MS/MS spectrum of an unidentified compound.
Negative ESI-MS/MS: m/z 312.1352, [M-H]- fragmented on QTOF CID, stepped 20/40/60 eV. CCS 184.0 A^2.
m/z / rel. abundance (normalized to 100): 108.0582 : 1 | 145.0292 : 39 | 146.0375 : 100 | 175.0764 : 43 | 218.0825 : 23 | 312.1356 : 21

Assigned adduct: [M-H]-. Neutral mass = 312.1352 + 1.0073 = 313.1425 Da.
The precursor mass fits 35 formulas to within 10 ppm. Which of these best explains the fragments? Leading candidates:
C17H19N3O3 -0.5 ppm, 100%
C12H20ClN7O +2.2 ppm, 100%
C10H19N9OS -2.7 ppm, 100%
C11H20N7O2P +2.8 ppm, 100%
Tied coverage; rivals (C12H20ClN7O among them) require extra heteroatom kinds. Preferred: C17H19N3O3, -0.5 ppm, RDBE 10.
So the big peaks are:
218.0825 C12H12NO3-, loss of C5H6N2
175.0764 C11H11O2-, loss of C6H7N3O
146.0375 C7H4N3O-, loss of C10H14O2
145.0292 C9H5O2-, loss of C8H13N3O
These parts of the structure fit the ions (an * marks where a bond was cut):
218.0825 *NC(=O)C1=Cc2cc(OCC)ccc2OC1
175.0764 *C1=Cc2cc(OCC)ccc2OC1
145.0292 *Oc1ccc2c(c1)C=C(*)CO2
Taken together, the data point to CCOc1ccc2c(c1)C=C(C(=O)NC(C)c1cn[nH]c1)CO2 (C17H19N3O3).
